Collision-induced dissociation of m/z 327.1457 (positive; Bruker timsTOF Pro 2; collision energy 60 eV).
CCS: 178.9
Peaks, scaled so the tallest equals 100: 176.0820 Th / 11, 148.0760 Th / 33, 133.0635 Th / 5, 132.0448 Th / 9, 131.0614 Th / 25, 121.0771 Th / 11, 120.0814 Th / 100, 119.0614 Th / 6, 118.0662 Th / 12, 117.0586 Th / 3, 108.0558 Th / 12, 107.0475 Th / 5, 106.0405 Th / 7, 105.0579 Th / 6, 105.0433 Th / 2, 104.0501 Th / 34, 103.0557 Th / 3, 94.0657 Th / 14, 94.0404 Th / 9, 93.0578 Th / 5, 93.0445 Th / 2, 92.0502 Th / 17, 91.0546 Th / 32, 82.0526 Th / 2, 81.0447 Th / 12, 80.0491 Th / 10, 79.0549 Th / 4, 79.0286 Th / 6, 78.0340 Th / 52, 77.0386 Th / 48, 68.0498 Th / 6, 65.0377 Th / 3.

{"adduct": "[M+H]+", "neutral_mass": "326.1379", "precursor_ion": "C17H19N4O3+", "diagnostic_ions": "91.0546 = benzyl/tropylium, 77.0386 = phenyl", "formula": "C17H18N4O3", "smiles": "O=C(O)Cc1ccccc1NC(=O)c1ccc(N2CCCC2)nn1"}
